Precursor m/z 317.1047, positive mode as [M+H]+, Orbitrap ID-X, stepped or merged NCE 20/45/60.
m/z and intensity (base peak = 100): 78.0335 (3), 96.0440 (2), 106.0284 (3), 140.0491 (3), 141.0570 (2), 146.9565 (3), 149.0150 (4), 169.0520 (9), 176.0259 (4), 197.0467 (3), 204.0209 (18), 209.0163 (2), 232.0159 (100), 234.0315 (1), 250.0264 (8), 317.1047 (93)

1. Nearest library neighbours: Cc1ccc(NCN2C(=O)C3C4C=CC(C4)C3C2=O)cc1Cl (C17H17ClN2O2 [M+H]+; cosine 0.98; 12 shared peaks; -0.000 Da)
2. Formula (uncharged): C17H17ClN2O2
3. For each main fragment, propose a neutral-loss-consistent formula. 232.0159 C12H7ClNO2+, 204.0209 C11H7ClNO+, 176.0259 C10H7ClN+, 140.0491 C10H6N+, 106.0284 C6H4NO+, 78.0335 C5H4N+
4. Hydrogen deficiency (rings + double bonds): 10
5. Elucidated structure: O=C(c1cccnc1Oc1ccccc1Cl)N1CCCCC1
